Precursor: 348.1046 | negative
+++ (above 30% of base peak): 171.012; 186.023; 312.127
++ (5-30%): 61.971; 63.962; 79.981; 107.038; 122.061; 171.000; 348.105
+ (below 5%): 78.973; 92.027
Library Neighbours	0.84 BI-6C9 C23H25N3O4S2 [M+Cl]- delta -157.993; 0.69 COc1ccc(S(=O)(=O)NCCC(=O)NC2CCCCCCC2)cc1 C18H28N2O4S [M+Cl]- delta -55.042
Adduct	[M+Cl]-
Candidate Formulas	C13H17F2N5O2 (+0.5 ppm), C15H23NO4S (+1.3 ppm), C10H24ClN5O2S (+4.1 ppm); 17 CHNOPSFCl formulas within 5 ppm
Formula	C15H23NO4S
Fragments	312.127 C15H22NO4S-, 186.023 C7H8NO3S-, 171.012 C7H7O3S-, 171.000 C6H5NO3S-, 79.981 H2NO2S-, 78.973 HNO2S-, 63.962 O2S-, 61.971 NOS-
Neutral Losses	ClH (hydrogen chloride) to 312.127
Groups	alcohol; methoxy; sulfonamide; benzene ring
Smiles	COc1cccc(S(=O)(=O)NCC(O)C2CCCCC2)c1
Instrument	Orbitrap ID-X, MSn scans merged into one pseudo-MS2
Collision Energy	stepped or merged NCE 15/20/40/60
